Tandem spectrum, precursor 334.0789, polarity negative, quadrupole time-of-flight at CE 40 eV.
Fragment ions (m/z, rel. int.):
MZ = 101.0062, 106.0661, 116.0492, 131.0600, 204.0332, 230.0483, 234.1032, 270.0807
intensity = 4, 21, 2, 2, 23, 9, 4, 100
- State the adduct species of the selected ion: [M-H]-
- What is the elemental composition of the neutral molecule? C16H18ClN3OS
- Structure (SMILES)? CS(=O)C1(CNc2ccc(-c3ccccc3Cl)nn2)CCC1
